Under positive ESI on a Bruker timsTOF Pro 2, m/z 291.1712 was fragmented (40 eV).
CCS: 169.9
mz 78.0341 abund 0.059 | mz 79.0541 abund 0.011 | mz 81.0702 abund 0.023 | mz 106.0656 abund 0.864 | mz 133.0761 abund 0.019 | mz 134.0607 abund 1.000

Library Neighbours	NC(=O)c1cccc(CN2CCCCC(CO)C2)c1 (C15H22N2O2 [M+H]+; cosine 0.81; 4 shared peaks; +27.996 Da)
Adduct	[M+H]+
Formula	C16H22N2O3
Precursor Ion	C16H23N2O3+
Fragments	134.0607 C8H8NO+, 106.0656 C7H8N+, 78.0341 C5H4N+
Rdbe	7
Smiles	COC(=O)C1(NC(=O)CCc2ccccn2)CCCCC1
